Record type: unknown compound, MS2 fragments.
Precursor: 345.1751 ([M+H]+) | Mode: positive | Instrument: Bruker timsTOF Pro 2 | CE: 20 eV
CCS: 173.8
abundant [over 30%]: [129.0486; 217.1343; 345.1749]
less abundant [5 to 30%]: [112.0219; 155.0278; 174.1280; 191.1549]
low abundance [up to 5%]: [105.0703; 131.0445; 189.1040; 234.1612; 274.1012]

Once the [M+H]+ adduct is accounted for, M = 345.1751 - 1.0073 = 344.1678 Da.
Mass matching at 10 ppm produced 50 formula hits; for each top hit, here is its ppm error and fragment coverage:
C15H25FN4O2S -1.2 ppm, 96%
C10H26ClFN8S +1.3 ppm, 83%
C18H24N4OS +2.2 ppm, 98%
C16H29N2O2PS -2.7 ppm, 95%
C15H28N4OS2 -7.6 ppm, 62%
C18H24N4OS accounts for the largest share of fragment intensity and is selected (+2.2 ppm, RDBE 9).
Fragment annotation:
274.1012 C14H16N3OS+, loss of pyrrolidine (C4H9N)
217.1343 C13H17N2O+, loss of C5H8N2S
191.1549 C12H19N2+, loss of C6H6N2OS
174.1280 C12H16N+, loss of C6H9N3OS
155.0278 C6H7N2OS+, loss of C12H18N2
129.0486 C5H9N2S+, loss of C13H16N2O
112.0219 C5H6NS+, loss of C13H19N3O
Conclusion: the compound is CC(NC(=O)NCc1cccc(CN2CCCC2)c1)c1nccs1, formula C18H24N4OS.
